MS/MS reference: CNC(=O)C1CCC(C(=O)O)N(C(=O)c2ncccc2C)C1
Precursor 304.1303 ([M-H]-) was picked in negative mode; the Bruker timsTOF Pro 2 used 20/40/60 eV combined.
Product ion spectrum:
S above 30% of base peak: 304.1301 [C15H18N3O4-], 232.1457 [C13H18N3O-], 260.1400 [C14H18N3O2-]. M 5-30%: 112.0763 [C6H10NO-], 203.1187 [C12H15N2O-], 135.0560 [C7H7N2O-]. W below 5%: 124.0764 [C7H10NO-], 72.0444 [C3H6NO-].
CCS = 180.8
